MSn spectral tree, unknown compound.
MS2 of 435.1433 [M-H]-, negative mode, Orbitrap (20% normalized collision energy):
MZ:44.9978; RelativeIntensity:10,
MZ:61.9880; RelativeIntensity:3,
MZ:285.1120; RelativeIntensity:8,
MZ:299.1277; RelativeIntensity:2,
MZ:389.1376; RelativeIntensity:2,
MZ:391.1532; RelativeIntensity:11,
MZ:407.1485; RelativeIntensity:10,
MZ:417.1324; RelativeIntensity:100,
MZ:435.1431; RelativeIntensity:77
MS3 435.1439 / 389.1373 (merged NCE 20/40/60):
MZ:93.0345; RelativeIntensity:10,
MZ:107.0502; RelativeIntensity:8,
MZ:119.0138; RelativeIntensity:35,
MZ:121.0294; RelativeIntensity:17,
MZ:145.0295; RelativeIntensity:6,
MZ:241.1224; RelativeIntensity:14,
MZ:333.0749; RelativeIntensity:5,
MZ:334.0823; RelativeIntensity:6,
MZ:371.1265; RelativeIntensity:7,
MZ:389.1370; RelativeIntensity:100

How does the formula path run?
C25H23O7-, minus CH2O2 gives C24H21O5-
Proposed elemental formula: C25H24O7
What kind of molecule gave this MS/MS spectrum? Isoflavonoids / Isoflavans
NPClassifier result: Shikimates and Phenylpropanoids / Isoflavonoids
In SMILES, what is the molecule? Oc1ccc2c(c1)OC1Oc3c(CC=C(C)C)c4c(c(O)c3C(=O)C21O)C=CC(C)(C)O4
What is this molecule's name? Erysenegalensein J
Source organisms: Erythrina senegalensis
